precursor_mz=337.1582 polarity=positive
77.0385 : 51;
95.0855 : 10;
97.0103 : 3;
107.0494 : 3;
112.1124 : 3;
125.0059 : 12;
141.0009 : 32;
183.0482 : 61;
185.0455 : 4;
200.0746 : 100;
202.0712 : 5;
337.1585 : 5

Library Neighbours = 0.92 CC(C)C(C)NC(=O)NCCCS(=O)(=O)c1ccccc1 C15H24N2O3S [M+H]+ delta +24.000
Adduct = [M+H]+
Neutral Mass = 336.1508
Candidate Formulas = C17H24N2O3S (+0.5 ppm), C20H20F4 (+2.4 ppm), C10H21FN8O2S (+5.1 ppm), C11H24ClF3N4O2 (-9.1 ppm), C12H22ClFN6O2 (+9.6 ppm); 50 CHNOPSFCl formulas within 10 ppm
Formula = C17H24N2O3S
Fragments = 200.0746 C9H14NO2S+, 183.0482 C9H11O2S+, 141.0009 C6H5O2S+, 125.0059 C6H5OS+, 77.0385 C6H5+
Rdbe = 7
Groups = sulfone; urea; benzene ring
Smiles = C1CC2CC1C(NC(=O)NCCCS(=O)(=O)c1ccccc1)C2
Instrument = Bruker timsTOF Pro 2
Collision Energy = 20/40/60 eV combined
Ccs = 182.7
